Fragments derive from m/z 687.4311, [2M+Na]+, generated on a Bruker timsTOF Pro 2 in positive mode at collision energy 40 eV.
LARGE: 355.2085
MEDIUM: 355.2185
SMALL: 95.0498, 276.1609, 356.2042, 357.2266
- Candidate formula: C18H28N4O2
- Give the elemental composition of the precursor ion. C36H56N8NaO4+
- What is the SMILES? c1cnc(C2C(NC3COC(C)(C)C3)CCC(=O)N2C2CC2)n1C
- Common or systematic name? (5R,6R)-1-cyclopropyl-5-[(5,5-dimethyloxolan-3-yl)amino]-6-(1-methyl-1H-imidazol-2-yl)piperidin-2-one
